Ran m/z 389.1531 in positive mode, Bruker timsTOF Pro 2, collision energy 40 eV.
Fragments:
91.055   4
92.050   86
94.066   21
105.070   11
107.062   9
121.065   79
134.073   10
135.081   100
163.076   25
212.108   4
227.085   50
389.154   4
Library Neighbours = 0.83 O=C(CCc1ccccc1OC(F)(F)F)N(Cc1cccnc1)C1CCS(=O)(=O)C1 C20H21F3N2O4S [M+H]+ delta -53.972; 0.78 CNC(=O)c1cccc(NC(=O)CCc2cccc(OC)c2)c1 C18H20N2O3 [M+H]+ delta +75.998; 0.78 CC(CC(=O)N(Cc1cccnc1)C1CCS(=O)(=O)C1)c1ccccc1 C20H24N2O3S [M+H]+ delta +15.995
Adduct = [M+H]+
Formula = C20H24N2O4S
Precursor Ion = C20H25N2O4S+
Fragments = 135.081 C9H11O+; 121.065 C8H9O+; 92.050 C6H6N+
Smiles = COc1cccc(CCC(=O)N(Cc2cccnc2)C2CCS(=O)(=O)C2)c1
Name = N-(1,1-dioxo-1lambda6-thiolan-3-yl)-3-(3-methoxyphenyl)-N-[(pyridin-3-yl)methyl]propanamide
